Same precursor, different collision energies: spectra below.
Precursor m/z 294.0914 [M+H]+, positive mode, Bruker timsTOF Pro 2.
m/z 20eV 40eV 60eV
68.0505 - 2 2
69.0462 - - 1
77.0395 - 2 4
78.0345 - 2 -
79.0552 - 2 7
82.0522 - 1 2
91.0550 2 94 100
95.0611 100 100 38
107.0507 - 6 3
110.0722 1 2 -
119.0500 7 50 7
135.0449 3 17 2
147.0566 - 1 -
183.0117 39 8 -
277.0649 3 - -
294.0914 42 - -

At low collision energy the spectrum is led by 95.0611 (C5H7N2+); at high energy, 91.0550 (C7H7+) takes over.
Question: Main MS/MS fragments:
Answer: 183.0117 C8H7O3S+, 119.0500 C8H7O+, 95.0611 C5H7N2+, 91.0550 C7H7+
Question: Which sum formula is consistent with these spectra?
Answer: C13H15N3O3S
Question: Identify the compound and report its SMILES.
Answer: O=S(=O)(NCCc1cn[nH]c1)c1cccc2c1OCC2
